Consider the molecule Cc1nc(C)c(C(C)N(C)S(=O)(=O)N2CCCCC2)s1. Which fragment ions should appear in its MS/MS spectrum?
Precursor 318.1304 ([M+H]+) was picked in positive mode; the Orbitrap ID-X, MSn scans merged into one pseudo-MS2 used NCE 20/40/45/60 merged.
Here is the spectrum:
318.1309 87 C13H24N3O2S2+
205.1007 13 C8H17N2O2S+
155.0637 12 C7H11N2S+
148.0427 14 C5H10NO2S+
141.0607 9 C7H11NS+
140.0528 8 C7H10NS+
122.0269 11 C3H8NO2S+
114.0371 100 C5H8NS+
93.9956 3 CH4NO2S+
84.0806 23 C5H10N+
73.0105 17
58.0650 4 C3H8N+
56.0494 3 C3H6N+
55.0541 2 C4H7+
44.9793 11
42.0338 3 C2H4N+
